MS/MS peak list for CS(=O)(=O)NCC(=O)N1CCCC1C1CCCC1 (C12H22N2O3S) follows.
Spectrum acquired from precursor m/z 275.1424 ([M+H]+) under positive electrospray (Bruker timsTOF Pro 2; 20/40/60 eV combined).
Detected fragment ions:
strong (>30%): 81.0702 [C6H9+] 140.1441 [C9H18N+] 275.1428 [C12H23N2O3S+]
medium (5-30%): 67.0548 [C5H7+] 69.0450 [C3H5N2+] 79.0546 [C6H7+] 95.0860 [C7H11+] 108.0119 [C2H6NO2S+] 123.1177 [C9H15+] 150.1286 [C10H16N+] 153.0338 165.0337 179.1550 [C11H19N2+] 197.1655 [C11H21N2O+]
weak (<5%): 77.0386 [C6H5+] 121.1019 [C9H13+] 137.0388 162.1285 [C11H16N+] 166.1230 [C10H16NO+] 257.1332 [C12H21N2O2S+]
